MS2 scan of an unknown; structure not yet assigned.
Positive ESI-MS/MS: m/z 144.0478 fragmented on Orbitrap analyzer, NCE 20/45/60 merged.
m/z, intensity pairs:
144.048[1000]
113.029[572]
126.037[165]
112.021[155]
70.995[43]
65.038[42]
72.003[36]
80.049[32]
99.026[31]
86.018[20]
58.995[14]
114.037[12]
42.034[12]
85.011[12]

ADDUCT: [M+H-2H2O]+
NEUTRAL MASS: 179.0616
PRECURSOR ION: C6H10NOS+
FRAGMENTS: 126.037 C6H8NS+, 113.029 C5H7NS+, 112.021 C5H6NS+, 99.026 C5H7S+, 72.003 C3H4S+, 70.995 C3H3S+
NEUTRAL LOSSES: H2O (water) to 126.037
FORMULA: C6H13NO3S
RDBE: 1
CLASS: Carboxylic acids and derivatives / Amino acids, peptides, and analogues
GROUPS: carboxylic acid; alcohol; primary amine; thioether
SMILES: OCCCSCC(N)C(=O)O
NAME: Fudosteine
